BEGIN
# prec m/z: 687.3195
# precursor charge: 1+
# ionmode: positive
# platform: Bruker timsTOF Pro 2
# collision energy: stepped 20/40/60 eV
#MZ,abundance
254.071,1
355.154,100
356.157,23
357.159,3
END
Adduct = [2M+Na]+
Neutral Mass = 332.1649
Formula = C17H21FN4O2
Precursor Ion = C34H42F2N8NaO4+
